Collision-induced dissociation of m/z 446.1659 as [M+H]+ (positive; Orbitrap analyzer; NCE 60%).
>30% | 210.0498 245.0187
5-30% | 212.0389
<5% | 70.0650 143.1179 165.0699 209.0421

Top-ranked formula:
C23H28ClN3O2S
List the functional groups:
amide, tertiary amine, benzene ring, piperazine, aryl chloride
Which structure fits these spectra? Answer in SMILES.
c1(Cl)ccc2c(c1)CC(OCCN1CCN(CCC(N)=O)CC1)c1ccccc1S2
